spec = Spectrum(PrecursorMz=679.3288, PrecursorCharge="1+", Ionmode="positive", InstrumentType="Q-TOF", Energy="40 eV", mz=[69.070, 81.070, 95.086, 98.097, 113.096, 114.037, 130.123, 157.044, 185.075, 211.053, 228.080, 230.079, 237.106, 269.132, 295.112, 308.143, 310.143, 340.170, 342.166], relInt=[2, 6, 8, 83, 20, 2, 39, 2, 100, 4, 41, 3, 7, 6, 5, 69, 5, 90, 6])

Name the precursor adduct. [2M+H]+. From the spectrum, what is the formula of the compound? C16H25N3O3S. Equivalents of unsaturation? 6. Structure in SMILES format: CCNC(=O)c1cc(NC(=O)NCC2(CCOC)CC2)c(C)s1.
